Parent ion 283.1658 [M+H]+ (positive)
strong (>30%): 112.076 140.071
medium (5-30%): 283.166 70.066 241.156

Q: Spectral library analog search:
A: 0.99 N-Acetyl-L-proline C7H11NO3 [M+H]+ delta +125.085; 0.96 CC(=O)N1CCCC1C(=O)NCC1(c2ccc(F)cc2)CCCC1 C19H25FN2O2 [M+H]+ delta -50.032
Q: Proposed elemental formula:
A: C14H22N2O4
Q: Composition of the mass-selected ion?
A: C14H23N2O4+
Q: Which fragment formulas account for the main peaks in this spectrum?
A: 140.071 C7H10NO2+, 112.076 C6H10NO+, 70.066 C4H8N+
Q: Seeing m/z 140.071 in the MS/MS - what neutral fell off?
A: C7H13NO2
Q: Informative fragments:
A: 70.066 = pyrrolinium (proline/pyrrolidine immonium)
Q: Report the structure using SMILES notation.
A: CC(=O)N1CCCC1C(=O)NC1CCC(C(=O)O)CC1
Q: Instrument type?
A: Bruker timsTOF Pro 2
Q: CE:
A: 20 eV
Q: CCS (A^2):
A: 164.9
